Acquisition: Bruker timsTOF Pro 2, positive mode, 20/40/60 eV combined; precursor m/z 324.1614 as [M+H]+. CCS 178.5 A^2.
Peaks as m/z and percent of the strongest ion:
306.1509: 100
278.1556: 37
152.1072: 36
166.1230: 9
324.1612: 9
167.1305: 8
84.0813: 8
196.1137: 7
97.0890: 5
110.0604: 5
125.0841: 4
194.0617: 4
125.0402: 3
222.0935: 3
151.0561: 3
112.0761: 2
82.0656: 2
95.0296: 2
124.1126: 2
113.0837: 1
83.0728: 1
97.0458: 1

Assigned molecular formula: C17H22FNO4
Give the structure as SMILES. O=C(O)CC(C)CC(=O)N1CCC(Oc2ccc(F)cc2)CC1
What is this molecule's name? 5-[4-(4-fluorophenoxy)piperidin-1-yl]-3-methyl-5-oxopentanoic acid
